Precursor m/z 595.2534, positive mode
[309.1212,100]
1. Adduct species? [2M+Na]+
2. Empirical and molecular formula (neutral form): C16H18N2O3
3. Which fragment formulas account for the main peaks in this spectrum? 309.1212 C16H18N2NaO3+
4. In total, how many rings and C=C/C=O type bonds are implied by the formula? 9
5. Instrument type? Bruker timsTOF Pro 2
6. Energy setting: 40 eV
7. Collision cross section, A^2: 238.4
